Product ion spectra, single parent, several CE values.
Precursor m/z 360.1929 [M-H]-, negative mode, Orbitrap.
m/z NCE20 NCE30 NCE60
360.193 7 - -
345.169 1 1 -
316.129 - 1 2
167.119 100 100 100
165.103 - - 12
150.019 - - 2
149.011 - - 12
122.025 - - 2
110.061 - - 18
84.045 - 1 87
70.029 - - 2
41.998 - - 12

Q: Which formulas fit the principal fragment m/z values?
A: 167.119 C9H15N2O-; 165.103 C9H13N2O-; 110.061 C6H8NO-; 84.045 C4H6NO-; 41.998 CNO-
Q: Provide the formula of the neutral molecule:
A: C19H27N3O4
Q: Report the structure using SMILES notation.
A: CCOc1cc(NC(=O)N2CCC(NC(=O)C3CC3)CC2)ccc1OC
